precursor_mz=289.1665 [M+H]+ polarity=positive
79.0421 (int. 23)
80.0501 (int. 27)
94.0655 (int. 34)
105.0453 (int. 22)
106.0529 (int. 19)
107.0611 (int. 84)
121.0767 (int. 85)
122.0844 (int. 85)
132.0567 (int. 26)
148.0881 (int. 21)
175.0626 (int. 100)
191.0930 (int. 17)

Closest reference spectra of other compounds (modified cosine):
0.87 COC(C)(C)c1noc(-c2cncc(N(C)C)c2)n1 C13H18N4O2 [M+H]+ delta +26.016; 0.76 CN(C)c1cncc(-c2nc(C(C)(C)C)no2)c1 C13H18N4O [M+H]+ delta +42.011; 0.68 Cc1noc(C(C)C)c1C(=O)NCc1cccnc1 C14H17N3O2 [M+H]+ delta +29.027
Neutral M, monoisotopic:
288.1586
What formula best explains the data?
C15H20N4O2
Elemental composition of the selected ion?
C15H21N4O2+
Annotate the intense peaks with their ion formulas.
175.0626 C8H7N4O+, 122.0844 C7H10N2+, 121.0767 C7H9N2+, 107.0611 C6H7N2+, 106.0529 C6H6N2+, 105.0453 C6H5N2+, 80.0501 C5H6N+, 79.0421 C5H5N+
Which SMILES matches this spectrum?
COC1(c2noc(-c3cncc(N(C)C)c3)n2)CCCC1
Instrument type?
Bruker timsTOF Pro 2
CE:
60 eV
CCS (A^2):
177.9
